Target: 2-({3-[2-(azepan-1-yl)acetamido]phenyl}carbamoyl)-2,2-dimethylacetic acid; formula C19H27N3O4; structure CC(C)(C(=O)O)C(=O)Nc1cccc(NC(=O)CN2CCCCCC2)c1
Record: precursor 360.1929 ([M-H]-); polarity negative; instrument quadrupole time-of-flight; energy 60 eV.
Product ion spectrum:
tall (30-100%): 107.061 [C6H7N2-] | medium (5-30%): 106.054 [C6H6N2-]; 246.161 [C14H20N3O-] | short (0-5%): 66.035 [C4H4N-]; 155.118 [C8H15N2O-]
